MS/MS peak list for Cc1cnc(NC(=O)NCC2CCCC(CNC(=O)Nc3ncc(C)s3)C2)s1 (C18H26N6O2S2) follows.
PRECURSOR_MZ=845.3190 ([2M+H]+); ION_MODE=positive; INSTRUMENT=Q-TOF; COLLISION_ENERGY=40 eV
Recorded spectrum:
MAJOR (over 30%): 143.1548 [C8H19N2+], 283.1592 [C13H23N4OS+]
MODERATE (5 to 30%): 284.1670, 285.1619
MINOR (up to 5%): 141.0123 [C5H5N2OS+], 284.1561
